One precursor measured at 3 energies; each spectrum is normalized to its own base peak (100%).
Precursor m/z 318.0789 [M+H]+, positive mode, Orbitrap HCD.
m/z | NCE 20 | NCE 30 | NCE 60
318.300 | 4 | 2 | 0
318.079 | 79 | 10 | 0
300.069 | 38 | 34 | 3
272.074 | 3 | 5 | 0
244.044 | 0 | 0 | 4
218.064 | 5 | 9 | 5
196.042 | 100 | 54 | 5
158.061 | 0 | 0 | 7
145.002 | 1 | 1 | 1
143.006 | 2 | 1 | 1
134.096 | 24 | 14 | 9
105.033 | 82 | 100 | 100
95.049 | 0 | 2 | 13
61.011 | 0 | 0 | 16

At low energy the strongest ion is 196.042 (C9H10NO2S+), but at high energy 105.033 (C7H5O+) outgrows it.
Question: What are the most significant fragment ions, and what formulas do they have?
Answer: 300.069 C16H14NO3S+, 196.042 C9H10NO2S+, 105.033 C7H5O+, 61.011 C2H5S+
Question: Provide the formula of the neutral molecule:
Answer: C16H15NO4S
Question: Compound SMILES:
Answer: O=C(O)CC1CC(C(=O)c2ccccc2)=C2SCCN2C1=O
